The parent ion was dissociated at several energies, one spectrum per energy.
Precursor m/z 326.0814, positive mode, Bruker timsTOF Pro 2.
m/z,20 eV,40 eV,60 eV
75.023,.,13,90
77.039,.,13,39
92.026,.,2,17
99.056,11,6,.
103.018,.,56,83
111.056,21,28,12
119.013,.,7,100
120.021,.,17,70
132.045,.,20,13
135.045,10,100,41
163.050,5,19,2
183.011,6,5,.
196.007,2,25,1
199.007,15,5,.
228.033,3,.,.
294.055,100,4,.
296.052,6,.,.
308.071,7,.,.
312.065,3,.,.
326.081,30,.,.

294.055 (C12H12N3O4S+) rules the low-energy spectrum, and 119.013 (C7H3O2+) rules the high-energy one.
Question: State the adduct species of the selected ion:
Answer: [M+H]+
Question: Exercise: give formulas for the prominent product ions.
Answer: 294.055 C12H12N3O4S+; 199.007 C8H7O4S+; 196.007 C8H6NO3S+; 135.045 C8H7O2+; 119.013 C7H3O2+; 111.056 C5H7N2O+; 103.018 C7H3O+; 99.056 C4H7N2O+
Question: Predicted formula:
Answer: C13H15N3O5S
Question: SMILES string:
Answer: COC(=O)c1ccc(S(=O)(=O)NCCc2nc(C)no2)cc1
